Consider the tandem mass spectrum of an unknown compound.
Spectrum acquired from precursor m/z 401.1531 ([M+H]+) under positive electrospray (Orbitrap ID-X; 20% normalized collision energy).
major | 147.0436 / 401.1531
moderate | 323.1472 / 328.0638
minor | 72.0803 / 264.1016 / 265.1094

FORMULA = C21H24N2O4S
SMILES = CCN(CC)S(=O)(=O)c1ccc2c(c1)CCN2C(=O)c1ccc2c(c1)CCO2
